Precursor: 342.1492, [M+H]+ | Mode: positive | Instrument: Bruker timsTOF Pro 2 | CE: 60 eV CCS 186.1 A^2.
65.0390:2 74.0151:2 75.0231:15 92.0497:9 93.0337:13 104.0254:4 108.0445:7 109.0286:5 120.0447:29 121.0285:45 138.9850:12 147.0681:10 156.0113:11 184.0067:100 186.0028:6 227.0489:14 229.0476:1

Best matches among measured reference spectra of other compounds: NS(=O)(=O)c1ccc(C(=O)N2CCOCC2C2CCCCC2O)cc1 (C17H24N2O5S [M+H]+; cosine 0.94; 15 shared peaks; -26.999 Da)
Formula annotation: C15H23N3O4S
Precursor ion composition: C15H24N3O4S+
Main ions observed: 184.0067 C7H6NO3S+; 120.0447 C7H6NO+; 75.0231 C6H3+
Unsaturation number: 6
Functional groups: amide, tertiary amine, sulfonamide, benzene ring, morpholine
Enter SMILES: CC1(C)COCCN1CCNC(=O)c1ccc(S(N)(=O)=O)cc1
Proper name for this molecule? N-[2-(3,3-dimethylmorpholin-4-yl)ethyl]-4-sulfamoylbenzamide
